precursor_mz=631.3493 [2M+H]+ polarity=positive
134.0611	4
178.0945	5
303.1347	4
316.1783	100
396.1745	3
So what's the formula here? C16H21N5O2. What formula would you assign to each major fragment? 316.1783 C16H22N5O2+, 134.0611 C8H8NO+. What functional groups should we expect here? amide, pyridine, morpholine. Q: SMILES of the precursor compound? N1(C(=O)c2ccncc2CC)CCOC(c2nncn2CC)C1. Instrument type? Bruker timsTOF Pro 2. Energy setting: 20/40/60 eV combined. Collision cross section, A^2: 236.3.
